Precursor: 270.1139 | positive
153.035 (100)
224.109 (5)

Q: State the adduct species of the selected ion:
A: [M+H]+
Q: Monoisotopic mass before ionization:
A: 269.1063
Q: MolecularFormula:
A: C13H16FNO4
Q: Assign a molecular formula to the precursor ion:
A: C13H17FNO4+
Q: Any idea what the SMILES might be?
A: COc1ccc(C(=O)NC(C(=O)O)C(C)C)c(F)c1
Q: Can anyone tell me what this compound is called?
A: (2S)-2-[(2-fluoro-4-methoxyphenyl)formamido]-3-methylbutanoic acid
Q: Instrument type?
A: Bruker timsTOF Pro 2
Q: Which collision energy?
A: 20 eV
Q: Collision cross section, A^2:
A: 156.3
